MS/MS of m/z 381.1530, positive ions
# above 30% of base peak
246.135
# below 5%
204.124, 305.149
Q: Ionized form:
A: [M+H]+
Q: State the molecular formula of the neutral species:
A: C15H20N6O6
Q: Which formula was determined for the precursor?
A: C15H21N6O6+
Q: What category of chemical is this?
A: Nucleosides, nucleotides, and analogues > Purine nucleosides
Q: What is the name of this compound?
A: Trabodenoson
Q: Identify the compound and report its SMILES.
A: O=[N+]([O-])OCC1OC(n2cnc3c(NC4CCCC4)ncnc32)C(O)C1O
Q: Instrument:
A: Orbitrap ID-X
Q: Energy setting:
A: NCE 20
